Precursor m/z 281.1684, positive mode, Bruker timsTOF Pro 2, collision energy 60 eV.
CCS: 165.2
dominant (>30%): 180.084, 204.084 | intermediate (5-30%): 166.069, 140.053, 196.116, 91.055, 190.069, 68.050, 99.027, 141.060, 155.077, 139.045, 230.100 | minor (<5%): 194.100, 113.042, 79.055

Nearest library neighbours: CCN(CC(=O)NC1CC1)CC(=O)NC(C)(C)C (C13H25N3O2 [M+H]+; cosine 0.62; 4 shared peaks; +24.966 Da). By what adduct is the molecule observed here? [M+H]+. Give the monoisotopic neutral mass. 280.1609. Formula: C15H24N2OS. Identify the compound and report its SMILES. CC(C)(C)c1csc(CC2(O)CC3CCC(C2)N3)n1.
